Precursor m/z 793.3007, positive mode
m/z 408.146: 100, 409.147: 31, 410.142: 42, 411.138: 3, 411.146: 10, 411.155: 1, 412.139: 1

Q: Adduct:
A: [2M+Na]+
Q: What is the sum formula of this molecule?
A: C21H24ClN3O2
Q: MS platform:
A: Bruker timsTOF Pro 2
Q: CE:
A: 40 eV
Q: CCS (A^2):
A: 269.3
